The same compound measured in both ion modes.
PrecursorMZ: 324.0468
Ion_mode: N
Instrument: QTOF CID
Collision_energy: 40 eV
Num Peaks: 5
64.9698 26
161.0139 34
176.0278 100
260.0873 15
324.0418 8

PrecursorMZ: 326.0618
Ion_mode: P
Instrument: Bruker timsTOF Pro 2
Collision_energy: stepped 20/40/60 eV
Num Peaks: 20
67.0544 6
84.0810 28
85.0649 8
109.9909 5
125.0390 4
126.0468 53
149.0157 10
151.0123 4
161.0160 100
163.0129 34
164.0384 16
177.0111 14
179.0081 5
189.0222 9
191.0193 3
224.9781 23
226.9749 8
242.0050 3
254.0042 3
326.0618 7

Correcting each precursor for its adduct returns 325.0541 from 324.0468 as [M-H]-; 325.0545 from 326.0618 as [M+H]+.
Q: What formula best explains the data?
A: C15H16ClNO3S
Q: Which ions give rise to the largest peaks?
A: from the [M+H]+ precursor, 224.9781 C10H6ClO2S+; 164.0384 C5H10NO3S+; 161.0160 C10H6Cl+; 126.0468 C10H6+; 84.0810 C5H10N+
Q: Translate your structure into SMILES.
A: c1(Cl)ccc(S(=O)(=O)NCC2CCCO2)c2ccccc12
